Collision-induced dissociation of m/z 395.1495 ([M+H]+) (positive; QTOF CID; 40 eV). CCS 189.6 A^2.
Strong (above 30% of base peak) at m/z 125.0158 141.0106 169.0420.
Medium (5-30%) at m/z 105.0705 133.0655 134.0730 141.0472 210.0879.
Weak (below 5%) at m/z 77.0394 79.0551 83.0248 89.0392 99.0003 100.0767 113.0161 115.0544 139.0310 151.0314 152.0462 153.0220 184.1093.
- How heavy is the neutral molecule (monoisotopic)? 394.1408
- Looking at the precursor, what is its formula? C18H24ClN4O4+
- Formula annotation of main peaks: 169.0420 C9H10ClO+; 141.0472 C8H10Cl+; 141.0106 C7H6ClO+; 125.0158 C7H6Cl+; 105.0705 C8H9+
- Which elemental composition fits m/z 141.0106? C7H6ClO+
- If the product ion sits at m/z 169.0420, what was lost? C9H14N4O3
- Are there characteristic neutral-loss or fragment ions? 125.0158 = chlorobenzyl; 100.0767 = methylene-morpholinium; 77.0394 = phenyl
- Which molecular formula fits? C18H23ClN4O4
- Rings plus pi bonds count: 9
- Moieties: urea; benzene ring; morpholine; aryl chloride
- Assigned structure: CCOc1cc(Cl)ccc1CNC(=O)N1CC(C)OC(c2nc(C)no2)C1
